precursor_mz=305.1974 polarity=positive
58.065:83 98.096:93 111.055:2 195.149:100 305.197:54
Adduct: [M+H]+
Formula: C16H24N4O2
Fragments: 195.149 C11H19N2O+; 98.096 C6H12N+; 58.065 C3H8N+
Smiles: Cc1cnc(OC2CCN(CC3CC(=O)N(C)C3)CC2)nc1
Instrument: Orbitrap ID-X
Collision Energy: 15% (normalized)
